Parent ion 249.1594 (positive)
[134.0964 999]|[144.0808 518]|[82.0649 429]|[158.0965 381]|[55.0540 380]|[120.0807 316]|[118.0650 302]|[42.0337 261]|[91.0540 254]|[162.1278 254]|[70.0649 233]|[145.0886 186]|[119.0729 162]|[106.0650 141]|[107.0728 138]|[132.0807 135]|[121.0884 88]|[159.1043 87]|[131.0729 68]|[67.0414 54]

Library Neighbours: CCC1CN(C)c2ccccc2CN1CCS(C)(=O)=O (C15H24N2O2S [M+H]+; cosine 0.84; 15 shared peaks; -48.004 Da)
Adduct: [M+H]+
Neutral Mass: 248.1525
Formula: C14H20N2O2
Fragments: 158.0965 C11H12N+; 144.0808 C10H10N+; 134.0964 C9H12N+; 120.0807 C8H10N+; 118.0650 C8H8N+; 82.0649 C5H8N+; 55.0540 C4H7+; 42.0337 C2H4N+
Diagnostic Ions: 91.0540 = benzyl/tropylium
Smiles: CCC1CN(C)c2ccccc2CN1CC(=O)O
Instrument: Orbitrap ID-X
Collision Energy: NCE 60
